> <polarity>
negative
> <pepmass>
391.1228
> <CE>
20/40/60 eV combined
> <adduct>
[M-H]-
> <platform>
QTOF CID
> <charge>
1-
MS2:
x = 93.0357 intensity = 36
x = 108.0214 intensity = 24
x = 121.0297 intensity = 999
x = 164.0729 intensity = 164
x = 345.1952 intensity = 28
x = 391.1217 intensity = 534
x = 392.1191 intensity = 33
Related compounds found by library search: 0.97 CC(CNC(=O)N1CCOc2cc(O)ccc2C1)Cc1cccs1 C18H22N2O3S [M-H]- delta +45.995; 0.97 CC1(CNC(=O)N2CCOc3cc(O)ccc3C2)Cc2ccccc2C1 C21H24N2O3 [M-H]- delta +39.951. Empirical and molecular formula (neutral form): C20H22ClFN2O3. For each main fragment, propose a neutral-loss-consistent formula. 121.0297 C7H5O2-. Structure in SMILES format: CC(C)(CNC(=O)N1CCOc2cc(O)ccc2C1)c1ccc(F)cc1Cl.
